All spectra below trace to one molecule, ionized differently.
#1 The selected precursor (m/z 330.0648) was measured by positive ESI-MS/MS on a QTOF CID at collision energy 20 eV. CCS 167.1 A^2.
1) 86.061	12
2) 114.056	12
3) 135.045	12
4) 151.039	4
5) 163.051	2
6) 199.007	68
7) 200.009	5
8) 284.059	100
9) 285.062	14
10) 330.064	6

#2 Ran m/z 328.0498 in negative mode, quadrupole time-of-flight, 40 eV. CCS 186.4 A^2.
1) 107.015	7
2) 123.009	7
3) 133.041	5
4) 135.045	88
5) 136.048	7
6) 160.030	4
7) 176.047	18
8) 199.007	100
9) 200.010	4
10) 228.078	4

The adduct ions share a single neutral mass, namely 329.0575 from 330.0648 as [M+H]+; 329.0571 from 328.0498 as [M-H]-.
Q: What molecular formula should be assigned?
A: C13H15NO7S
Q: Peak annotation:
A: from the [M+H]+ precursor, 284.059 C12H14NO5S+; 199.007 C8H7O4S+; 135.045 C8H7O2+; 114.056 C5H8NO2+; 86.061 C4H8NO+
Q: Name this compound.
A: 1-(2,3-dihydro-1,4-benzodioxine-6-sulfonyl)-4-hydroxypyrrolidine-2-carboxylic acid
Q: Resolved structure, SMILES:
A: O=C(O)C1CC(O)CN1S(=O)(=O)c1ccc2c(c1)OCCO2
